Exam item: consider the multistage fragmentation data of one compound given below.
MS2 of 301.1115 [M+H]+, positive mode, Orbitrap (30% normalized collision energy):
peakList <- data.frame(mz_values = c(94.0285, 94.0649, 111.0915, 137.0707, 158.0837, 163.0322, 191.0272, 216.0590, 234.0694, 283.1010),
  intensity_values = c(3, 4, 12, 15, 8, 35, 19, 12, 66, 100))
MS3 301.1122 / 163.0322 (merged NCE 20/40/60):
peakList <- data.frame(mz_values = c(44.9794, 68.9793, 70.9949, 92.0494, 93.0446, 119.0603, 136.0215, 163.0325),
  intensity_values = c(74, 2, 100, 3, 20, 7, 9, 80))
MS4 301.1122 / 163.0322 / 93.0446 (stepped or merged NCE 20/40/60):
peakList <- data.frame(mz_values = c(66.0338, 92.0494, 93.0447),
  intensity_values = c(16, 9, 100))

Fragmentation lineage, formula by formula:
C15H17N4OS+, minus C7H10N2O gives C8H7N2S+
Question: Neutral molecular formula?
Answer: C15H16N4OS
Question: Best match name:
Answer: N-[2-(1H-pyrrol-1-yl)ethyl]-2-[2-(1H-pyrrol-1-yl)-1,3-thiazol-4-yl]acetamide
Question: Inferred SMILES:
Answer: O=C(Cc1csc(-n2cccc2)n1)NCCn1cccc1
